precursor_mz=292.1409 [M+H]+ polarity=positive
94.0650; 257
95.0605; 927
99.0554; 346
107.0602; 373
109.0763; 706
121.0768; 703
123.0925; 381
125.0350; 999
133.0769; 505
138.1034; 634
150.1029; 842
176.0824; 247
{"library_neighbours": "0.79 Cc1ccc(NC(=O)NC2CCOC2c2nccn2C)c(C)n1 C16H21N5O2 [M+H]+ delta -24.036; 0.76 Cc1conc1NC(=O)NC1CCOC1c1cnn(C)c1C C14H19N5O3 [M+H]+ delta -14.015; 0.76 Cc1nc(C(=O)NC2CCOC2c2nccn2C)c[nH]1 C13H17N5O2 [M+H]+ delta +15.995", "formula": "C13H17N5O3", "precursor_ion": "C13H18N5O3+", "fragments": "150.1029 C8H12N3+; 138.1034 C7H12N3+; 133.0769 C8H9N2+; 125.0350 C5H5N2O2+; 123.0925 C7H11N2+; 121.0768 C7H9N2+; 109.0763 C6H9N2+; 95.0605 C5H7N2+", "rdbe": "8", "smiles": "Cc1cc(NC(=O)NC2CCOC2c2cnn(C)c2)no1", "instrument": "Bruker timsTOF Pro 2", "collision_energy": "40 eV", "ccs": "167.1"}
